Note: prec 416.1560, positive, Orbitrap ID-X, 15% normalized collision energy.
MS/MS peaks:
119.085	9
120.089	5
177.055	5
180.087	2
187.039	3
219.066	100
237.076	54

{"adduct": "[M+NH4]+", "formula": "C18H22O10", "name": "Cnidioside B", "smiles": "C1(Oc2c(CCC(=O)O)cc3ccoc3c2OC)OC(CO)C(O)C(O)C1O"}
